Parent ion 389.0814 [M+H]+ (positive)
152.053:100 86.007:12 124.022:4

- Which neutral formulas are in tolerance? C16H18F2N2O3S2 (+3.7 ppm), C21H18F2OS2 (-6.7 ppm), C15H17F5O4S (-6.8 ppm), C17H15F3O7 (-7.4 ppm), C8H17ClF4N6O3S (+8.7 ppm); 206 CHNOPSFCl formulas within 10 ppm
- From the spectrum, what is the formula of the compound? C16H18F2N2O3S2
- Composition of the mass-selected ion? C16H19F2N2O3S2+
- From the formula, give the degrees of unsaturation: 8
- Structure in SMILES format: O=S(=O)(NC1(c2nccs2)CCCC1)c1ccc(OCC(F)F)cc1
- Which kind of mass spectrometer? Bruker timsTOF Pro 2
- Collision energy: 40 eV
- CCS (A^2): 186.6
